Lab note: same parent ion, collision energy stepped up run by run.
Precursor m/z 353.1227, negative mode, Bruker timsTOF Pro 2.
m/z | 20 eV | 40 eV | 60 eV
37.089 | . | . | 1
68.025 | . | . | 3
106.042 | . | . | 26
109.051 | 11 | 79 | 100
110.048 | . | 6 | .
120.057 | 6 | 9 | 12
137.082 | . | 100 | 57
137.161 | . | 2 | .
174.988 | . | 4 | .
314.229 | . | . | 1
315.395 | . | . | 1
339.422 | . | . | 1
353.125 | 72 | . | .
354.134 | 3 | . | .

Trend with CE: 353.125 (C16H16F3N4O2-) dominant early, 109.051 (C4H5N4-) dominant late.
What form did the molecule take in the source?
[M-H]-
Major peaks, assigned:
137.082 C6H9N4-; 120.057 C6H6N3-; 109.051 C4H5N4-
What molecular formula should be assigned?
C16H17F3N4O2
SMILES:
O=C(Cc1cccc(OCC(F)(F)F)c1)NC1(c2nnc[nH]2)CCC1
